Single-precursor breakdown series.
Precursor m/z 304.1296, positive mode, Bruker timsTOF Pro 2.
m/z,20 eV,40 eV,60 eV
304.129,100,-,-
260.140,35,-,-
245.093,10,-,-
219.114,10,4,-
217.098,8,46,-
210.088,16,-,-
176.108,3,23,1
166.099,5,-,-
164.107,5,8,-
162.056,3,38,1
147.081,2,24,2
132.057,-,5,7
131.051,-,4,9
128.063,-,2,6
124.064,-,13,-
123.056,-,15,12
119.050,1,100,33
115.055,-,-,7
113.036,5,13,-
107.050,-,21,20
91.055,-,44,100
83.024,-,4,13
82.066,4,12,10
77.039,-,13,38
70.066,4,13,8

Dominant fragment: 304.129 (C15H18N3O4+) at low energy, 91.055 (C7H7+) at high energy.
Q: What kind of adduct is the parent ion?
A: [M+H]+
Q: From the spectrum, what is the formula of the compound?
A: C15H17N3O4
Q: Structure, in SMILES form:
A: O=C(Cn1nc(C)oc1=O)N1CCC(Oc2ccccc2)C1
Q: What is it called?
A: 5-methyl-3-{2-oxo-2-[(3R)-3-phenoxypyrrolidin-1-yl]ethyl}-2,3-dihydro-1,3,4-oxadiazol-2-one
